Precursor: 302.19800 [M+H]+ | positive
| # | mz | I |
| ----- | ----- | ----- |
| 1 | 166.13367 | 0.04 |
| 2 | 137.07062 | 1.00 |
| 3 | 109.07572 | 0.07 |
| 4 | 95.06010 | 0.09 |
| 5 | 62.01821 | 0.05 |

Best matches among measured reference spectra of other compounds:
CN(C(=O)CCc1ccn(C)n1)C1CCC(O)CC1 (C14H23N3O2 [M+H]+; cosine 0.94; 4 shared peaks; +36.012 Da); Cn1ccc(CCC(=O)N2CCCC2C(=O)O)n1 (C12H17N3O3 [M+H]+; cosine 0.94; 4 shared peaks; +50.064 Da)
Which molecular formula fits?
C16H23N5O
Present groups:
amide, piperidine, pyrazole
SMILES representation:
Cc1cc(C2CCN(C(=O)CCc3ccn(C)n3)CC2)n[nH]1
Which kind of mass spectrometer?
Orbitrap ID-X
Which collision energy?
30% (normalized)
